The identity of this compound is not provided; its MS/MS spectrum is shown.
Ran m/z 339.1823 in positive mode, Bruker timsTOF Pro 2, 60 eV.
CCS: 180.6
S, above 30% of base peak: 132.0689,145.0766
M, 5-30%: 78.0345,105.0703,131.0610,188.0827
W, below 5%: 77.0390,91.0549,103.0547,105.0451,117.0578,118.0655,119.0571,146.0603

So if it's [M+H]+, the molecule itself is 339.1823 - 1.0073 = 338.1750 Da.
Accurate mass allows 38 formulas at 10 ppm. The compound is C19H22N4O2 (+2.2 ppm, 11 rings plus double bonds).
Fragment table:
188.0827 C10H10N3O+, loss of C9H13NO
145.0766 C9H9N2+, loss of C10H14N2O2
132.0689 C8H8N2+, loss of C11H15N2O2
131.0610 C8H7N2+, loss of C11H16N2O2
105.0703 C8H9+, loss of C11H14N4O2
Each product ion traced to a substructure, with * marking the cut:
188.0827 *C(=O)NCCc1cn2ccccc2n1
145.0766 *CCc1cn2ccccc2n1
132.0689 *Cc1cn2ccccc2n1
131.0610 *Cc1cn2ccccc2n1
ID: c12ccccn1cc(CCNC(=O)NCc1ccccc1COC)n2  FORMULA: C19H22N4O2
